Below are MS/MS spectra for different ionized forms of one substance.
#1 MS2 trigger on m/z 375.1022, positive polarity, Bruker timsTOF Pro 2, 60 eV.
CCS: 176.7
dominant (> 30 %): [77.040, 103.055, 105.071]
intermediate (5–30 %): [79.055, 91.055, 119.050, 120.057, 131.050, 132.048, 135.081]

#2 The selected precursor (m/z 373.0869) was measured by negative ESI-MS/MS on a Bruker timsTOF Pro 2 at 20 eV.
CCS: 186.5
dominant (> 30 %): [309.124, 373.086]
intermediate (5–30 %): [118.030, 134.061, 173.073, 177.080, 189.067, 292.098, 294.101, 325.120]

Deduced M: 374.0949 from 375.1022 as [M+H]+, 374.0942 from 373.0869 as [M-H]-.
- What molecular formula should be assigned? C18H18N2O5S
- Fragmentation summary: from the [M+H]+ precursor, 105.071 C8H9+, 103.055 C8H7+, 91.055 C7H7+, 79.055 C6H7+, 77.040 C6H5+
- Suggested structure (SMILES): COc1cccc2c1OCC(NS(=O)(=O)Cc1noc3ccccc13)C2
- What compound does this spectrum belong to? 1-(1,2-benzoxazol-3-yl)-N-(8-methoxy-3,4-dihydro-2H-1-benzopyran-3-yl)methanesulfonamide
